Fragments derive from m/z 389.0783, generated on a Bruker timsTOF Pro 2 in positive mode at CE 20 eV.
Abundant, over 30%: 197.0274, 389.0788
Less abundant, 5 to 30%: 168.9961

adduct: [M+H]+
formula: C16H15F3N2O4S
smiles: CCS(=O)(=O)c1ccccc1C(=O)Nc1ccc(OCC(F)(F)F)nc1
name: 2-(ethanesulfonyl)-N-[6-(2,2,2-trifluoroethoxy)pyridin-3-yl]benzamide
